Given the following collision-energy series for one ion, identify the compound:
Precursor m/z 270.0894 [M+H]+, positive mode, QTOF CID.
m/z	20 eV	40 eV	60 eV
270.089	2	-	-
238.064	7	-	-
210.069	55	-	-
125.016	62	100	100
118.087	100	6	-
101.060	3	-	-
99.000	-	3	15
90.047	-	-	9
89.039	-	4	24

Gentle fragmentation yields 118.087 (C5H12NO2+) as the main ion, while stronger fragmentation makes 125.016 (C7H6Cl+) the main ion.
Question: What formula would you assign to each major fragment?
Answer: 210.069 C11H13ClNO+, 125.016 C7H6Cl+, 118.087 C5H12NO2+, 89.039 C7H5+
Question: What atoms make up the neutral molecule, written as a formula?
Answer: C13H16ClNO3
Question: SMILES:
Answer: COC(=O)C(C)(C)NC(=O)Cc1ccc(Cl)cc1
Question: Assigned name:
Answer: methyl 2-[2-(4-chlorophenyl)acetamido]-2-methylpropanoate
